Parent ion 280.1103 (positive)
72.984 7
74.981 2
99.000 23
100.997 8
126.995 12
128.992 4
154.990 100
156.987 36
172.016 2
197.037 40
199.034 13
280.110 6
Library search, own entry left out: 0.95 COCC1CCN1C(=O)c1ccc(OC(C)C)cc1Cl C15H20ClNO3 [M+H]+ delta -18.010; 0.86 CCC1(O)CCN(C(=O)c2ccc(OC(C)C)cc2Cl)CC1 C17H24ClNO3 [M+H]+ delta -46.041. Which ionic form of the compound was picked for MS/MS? [M+H-H2O]+. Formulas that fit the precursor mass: C8H20ClN7OS (-0.9 ppm), C15H20ClNO3 (+1.4 ppm), C11H18F3N3OS (+4.4 ppm), C13H19ClF3NO (+9.6 ppm); 32 CHNOPSFCl formulas within 10 ppm. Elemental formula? C15H20ClNO3. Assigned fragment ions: 197.037 C10H10ClO2+, 154.990 C7H4ClO2+, 126.995 C6H4ClO+, 99.000 C5H4Cl+. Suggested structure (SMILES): CC(C)Oc1ccc(C(=O)NC2CC(C)(O)C2)c(Cl)c1. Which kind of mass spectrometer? Bruker timsTOF Pro 2. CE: 20/40/60 eV combined. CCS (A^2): 167.4.
